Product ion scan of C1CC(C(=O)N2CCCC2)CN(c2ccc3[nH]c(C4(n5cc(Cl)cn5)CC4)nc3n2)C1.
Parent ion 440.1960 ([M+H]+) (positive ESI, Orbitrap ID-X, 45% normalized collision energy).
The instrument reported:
strong (>30%): 239.1294 267.1243 341.1277 369.1224
medium (5-30%): 166.1228 211.0982 240.1371 301.0969
weak (<5%): 72.0807 185.0822 199.0980 229.1087 287.0811 338.1980
